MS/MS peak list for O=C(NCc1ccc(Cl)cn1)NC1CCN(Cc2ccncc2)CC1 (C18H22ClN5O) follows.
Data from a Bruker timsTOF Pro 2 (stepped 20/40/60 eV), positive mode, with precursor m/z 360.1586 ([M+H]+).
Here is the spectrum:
# m/z	Intensity	label
92.050	185	C6H6N+
121.077	43	C7H9N2+
126.011	338	C6H5ClN+
143.038	145	C6H8ClN2+
169.017	66	C7H6ClN2O+
175.124	331	C11H15N2+
218.129	999	C12H16N3O+
360.158	102	C18H23ClN5O+
Collision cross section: 187.6
